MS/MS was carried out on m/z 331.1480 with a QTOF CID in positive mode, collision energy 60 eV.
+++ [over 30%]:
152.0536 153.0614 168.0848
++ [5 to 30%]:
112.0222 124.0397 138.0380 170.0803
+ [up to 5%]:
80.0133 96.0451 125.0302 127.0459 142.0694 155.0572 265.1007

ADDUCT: [M+H]+
FORMULA: C18H22N2O2S
FRAGMENTS: 168.0848 C9H14NS+; 153.0614 C8H11NS+; 152.0536 C8H10NS+; 138.0380 C7H8NS+; 112.0222 C5H6NS+
NAME: (1R,2R,6S,7S)-4-[1-(4-tert-butyl-1,3-thiazol-2-yl)ethyl]-4-azatricyclo[5.2.1.0,2,6]dec-8-ene-3,5-dione
SMILES: O=C1C2C3C=CC(C3)C2C(=O)N1C(C)c1nc(C(C)(C)C)cs1
